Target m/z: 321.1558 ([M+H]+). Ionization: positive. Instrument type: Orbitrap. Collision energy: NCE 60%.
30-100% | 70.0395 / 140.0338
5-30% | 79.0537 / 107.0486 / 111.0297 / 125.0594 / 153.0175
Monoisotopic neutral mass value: 320.1485
So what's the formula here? C15H20N4O4
Assign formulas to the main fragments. 111.0297 C3H3N4O+, 70.0395 C2H4N3+
IHD? 8
Assigned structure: CCOc1cc(C(=O)Nn2cnnc2)cc(OCC)c1OCC
